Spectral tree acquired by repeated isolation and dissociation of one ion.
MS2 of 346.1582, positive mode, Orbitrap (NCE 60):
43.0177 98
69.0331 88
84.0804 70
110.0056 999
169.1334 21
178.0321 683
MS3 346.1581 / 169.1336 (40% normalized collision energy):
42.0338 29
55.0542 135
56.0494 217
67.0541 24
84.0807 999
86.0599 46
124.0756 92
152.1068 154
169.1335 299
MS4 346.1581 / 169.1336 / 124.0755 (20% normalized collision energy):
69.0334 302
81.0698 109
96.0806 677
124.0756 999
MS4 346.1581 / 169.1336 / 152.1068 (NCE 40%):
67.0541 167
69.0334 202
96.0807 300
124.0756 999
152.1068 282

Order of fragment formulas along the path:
C18H24N3O2S+, minus C9H7NOS gives C9H17N2O+, minus C2H7N gives C7H10NO+
C18H24N3O2S+, minus C9H7NOS gives C9H17N2O+, minus H3N gives C9H14NO+
Question: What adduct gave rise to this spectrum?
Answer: [M+H]+
Question: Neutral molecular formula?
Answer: C18H23N3O2S
Question: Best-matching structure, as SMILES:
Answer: Cc1oc(-c2ccsc2)nc1CN1CCC(N2CCCC2=O)CC1
